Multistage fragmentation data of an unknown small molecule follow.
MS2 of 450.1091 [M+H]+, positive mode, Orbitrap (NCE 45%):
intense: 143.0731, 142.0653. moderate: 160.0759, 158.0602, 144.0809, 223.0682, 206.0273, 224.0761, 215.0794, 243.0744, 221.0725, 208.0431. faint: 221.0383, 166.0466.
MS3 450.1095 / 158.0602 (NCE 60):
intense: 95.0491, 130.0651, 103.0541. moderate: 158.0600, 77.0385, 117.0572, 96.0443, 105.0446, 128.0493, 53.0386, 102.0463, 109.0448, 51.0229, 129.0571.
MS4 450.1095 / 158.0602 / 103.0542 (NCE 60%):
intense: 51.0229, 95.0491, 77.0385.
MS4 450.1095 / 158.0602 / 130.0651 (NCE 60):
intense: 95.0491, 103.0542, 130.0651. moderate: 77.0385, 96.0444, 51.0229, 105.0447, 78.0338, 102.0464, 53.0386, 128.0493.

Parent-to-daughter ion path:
C21H19F3N3O3S+, minus C11H11F3N2O2S gives C10H8NO+, minus C2HNO gives C8H7+
C21H19F3N3O3S+, minus C11H11F3N2O2S gives C10H8NO+, minus CO gives C9H8N+
{"formula": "C21H18F3N3O3S", "smiles": "Cc1ccc2ncccc2c1S(=O)(=O)N1CCNC(=O)C1c1ccc(C(F)(F)F)cc1"}
